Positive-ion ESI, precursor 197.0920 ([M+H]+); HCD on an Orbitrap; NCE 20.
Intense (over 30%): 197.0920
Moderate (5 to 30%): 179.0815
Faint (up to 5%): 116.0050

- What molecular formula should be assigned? C9H12N2O3
- Resolved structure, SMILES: Cn1nc(C(=O)O)cc1C1CCCO1
